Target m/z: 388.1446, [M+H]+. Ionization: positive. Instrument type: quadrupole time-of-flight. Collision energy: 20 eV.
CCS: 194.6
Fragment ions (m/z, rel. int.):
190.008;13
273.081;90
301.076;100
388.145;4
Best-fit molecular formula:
C18H21N5O3S
Give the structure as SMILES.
O=C(C1CCCCN1C(=O)c1cnc(-c2ncccn2)s1)N1CCOCC1
Structure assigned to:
4-{1-[2-(pyrimidin-2-yl)-1,3-thiazole-5-carbonyl]piperidine-2-carbonyl}morpholine
